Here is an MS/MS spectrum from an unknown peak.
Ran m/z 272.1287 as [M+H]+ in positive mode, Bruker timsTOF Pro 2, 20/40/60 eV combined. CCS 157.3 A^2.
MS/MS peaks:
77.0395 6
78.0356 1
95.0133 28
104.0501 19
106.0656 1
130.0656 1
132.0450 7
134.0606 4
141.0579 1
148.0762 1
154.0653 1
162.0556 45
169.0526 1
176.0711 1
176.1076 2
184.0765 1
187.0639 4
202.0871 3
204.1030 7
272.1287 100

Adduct [M+H]+ -> M = 272.1287 - 1.0073 = 271.1214 Da
20 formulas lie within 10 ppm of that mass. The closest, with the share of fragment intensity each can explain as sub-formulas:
C16H17NO3 +2.1 ppm, 99%
C11H18ClN5O +5.3 ppm, 90%
C10H18N5O2P +5.9 ppm, 98%
C9H14FN7O2 +7.8 ppm, 100%
Parsimony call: C16H17NO3 (+2.1 ppm, RDBE 9) beats C9H14FN7O2, which covers the fragments equally but needs more heteroatom kinds.
So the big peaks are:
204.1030 C12H14NO2+, loss of C4H4O
162.0556 C9H8NO2+, loss of C7H10O
132.0450 C8H6NO+, loss of C8H12O2
104.0501 C7H6N+, loss of C9H12O3
95.0133 C5H3O2+, loss of C11H15NO
Matched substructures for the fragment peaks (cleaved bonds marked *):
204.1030 *C(=O)N1CCCCc2c(OC)cccc21
95.0133 *C(=O)c1ccco1
Compound: 1-(furan-2-carbonyl)-6-methoxy-2,3,4,5-tetrahydro-1H-1-benzazepine. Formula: C16H17NO3. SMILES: c12cccc(OC)c1CCCCN2C(=O)c1ccco1.
